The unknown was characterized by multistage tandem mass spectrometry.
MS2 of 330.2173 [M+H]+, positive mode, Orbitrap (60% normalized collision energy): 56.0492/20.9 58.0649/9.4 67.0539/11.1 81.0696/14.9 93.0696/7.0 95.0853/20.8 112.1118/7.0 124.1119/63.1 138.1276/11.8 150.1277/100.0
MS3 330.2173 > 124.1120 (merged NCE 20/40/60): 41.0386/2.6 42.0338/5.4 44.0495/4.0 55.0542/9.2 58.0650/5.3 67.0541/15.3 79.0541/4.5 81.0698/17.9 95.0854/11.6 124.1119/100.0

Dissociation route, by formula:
C19H28N3O2+ -(C11H14N2O2)-> C8H14N+
formula: C19H27N3O2
smiles: CCOc1ccc(NC(=O)N2CC(N3CC4CCCC4C3)C2)cc1
